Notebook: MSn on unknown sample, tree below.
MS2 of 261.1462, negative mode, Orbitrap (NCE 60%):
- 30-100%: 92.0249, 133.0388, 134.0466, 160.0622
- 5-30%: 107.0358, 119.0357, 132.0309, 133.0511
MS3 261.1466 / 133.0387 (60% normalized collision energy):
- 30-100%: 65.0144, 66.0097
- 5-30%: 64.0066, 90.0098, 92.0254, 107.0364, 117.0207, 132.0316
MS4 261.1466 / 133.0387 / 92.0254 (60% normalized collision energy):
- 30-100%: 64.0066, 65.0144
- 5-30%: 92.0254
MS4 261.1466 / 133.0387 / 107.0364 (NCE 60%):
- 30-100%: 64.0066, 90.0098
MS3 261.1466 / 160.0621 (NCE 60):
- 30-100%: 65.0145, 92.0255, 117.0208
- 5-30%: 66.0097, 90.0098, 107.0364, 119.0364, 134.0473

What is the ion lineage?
C12H17N6O-, minus C7H14NO gives C5H3N5-, minus CHN2 gives C4H2N3-
C12H17N6O-, minus C7H14NO gives C5H3N5-, minus CN gives C4H3N4-
C12H17N6O-, minus C5H11NO gives C7H6N5-
Q: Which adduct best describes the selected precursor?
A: [M-H]-
Q: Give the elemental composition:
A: C12H18N6O
Q: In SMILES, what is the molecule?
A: CC(Nc1ncnc2nc[nH]c12)C(=O)NC(C)(C)C
